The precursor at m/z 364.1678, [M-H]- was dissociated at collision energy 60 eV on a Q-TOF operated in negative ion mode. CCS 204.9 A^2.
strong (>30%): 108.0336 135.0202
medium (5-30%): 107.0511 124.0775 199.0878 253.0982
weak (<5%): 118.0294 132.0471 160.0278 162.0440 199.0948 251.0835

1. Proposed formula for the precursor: C21H22N3O3-
2. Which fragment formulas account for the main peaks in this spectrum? 253.0982 C15H13N2O2-, 199.0878 C12H11N2O-, 162.0440 C8H6N2O2-, 160.0278 C8H4N2O2-, 135.0202 C6H3N2O2-, 124.0775 C7H10NO-, 108.0336 C5H4N2O-, 107.0511 C7H7O-
3. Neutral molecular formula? C21H23N3O3
4. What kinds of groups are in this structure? amide, lactam, benzene ring, pyridine
5. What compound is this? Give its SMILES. Cc1ccc(Oc2ccc(NC(=O)C3CC(=O)N(CC4CC4)C3)cn2)cc1
